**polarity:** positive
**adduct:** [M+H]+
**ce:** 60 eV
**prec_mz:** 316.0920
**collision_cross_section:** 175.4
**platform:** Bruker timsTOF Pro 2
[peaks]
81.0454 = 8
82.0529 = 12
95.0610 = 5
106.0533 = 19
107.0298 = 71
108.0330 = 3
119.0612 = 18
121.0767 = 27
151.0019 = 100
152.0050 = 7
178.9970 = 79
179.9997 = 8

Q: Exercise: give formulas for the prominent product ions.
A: 178.9970 C9H4FOS+; 151.0019 C8H4FS+; 82.0529 C4H6N2+
Q: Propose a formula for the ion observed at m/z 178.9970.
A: C9H4FOS+
Q: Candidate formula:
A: C16H14FN3OS
Q: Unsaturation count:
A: 11
Q: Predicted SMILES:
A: C(=O)(NC1CCc2nccn2C1)c1cc2c(F)cccc2s1
Q: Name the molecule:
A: 4-fluoro-N-{5H,6H,7H,8H-imidazo[1,2-a]pyridin-6-yl}-1-benzothiophene-2-carboxamide
